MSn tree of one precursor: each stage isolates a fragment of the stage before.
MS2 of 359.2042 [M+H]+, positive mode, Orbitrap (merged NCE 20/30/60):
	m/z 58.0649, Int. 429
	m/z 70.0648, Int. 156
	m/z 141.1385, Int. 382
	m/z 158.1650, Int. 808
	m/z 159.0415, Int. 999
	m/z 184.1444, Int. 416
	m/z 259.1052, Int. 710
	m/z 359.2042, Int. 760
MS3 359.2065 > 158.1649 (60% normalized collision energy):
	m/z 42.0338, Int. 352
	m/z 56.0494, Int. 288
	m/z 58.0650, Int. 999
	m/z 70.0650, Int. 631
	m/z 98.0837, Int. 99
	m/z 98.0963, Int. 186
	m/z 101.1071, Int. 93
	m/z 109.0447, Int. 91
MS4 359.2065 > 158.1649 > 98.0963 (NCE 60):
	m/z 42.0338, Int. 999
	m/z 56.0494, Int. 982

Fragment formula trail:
C17H26F3N4O+ -(C9H6F3NO)-> C8H20N3+ -(C2H8N2)-> C6H12N+
{"formula": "C17H25F3N4O", "smiles": "CC(CN1CCN(C)CC1)NC(=O)NCc1cccc(C(F)(F)F)c1"}
